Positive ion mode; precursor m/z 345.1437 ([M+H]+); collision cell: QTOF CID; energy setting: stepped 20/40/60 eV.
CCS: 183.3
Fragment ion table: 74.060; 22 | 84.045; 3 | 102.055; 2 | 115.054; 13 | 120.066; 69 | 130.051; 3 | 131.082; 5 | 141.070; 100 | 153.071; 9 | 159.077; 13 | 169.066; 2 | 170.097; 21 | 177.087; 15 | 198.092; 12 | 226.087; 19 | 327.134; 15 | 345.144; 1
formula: C18H20N2O5
rdbe: 10
smiles: CC(O)(CNC(=O)CNC(=O)Cc1cccc2ccccc12)C(=O)O
